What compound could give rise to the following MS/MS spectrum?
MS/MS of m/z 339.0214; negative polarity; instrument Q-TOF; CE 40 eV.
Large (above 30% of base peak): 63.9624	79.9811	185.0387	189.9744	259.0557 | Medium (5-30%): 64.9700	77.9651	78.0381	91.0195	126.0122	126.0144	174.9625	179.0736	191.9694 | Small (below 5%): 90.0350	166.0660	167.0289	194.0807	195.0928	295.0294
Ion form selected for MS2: [M-H]-
Proposed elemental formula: C14H13ClN2O4S
Please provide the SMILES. O=S(=O)(NC(C)c1ccccn1)c1cc(C(=O)O)ccc1Cl
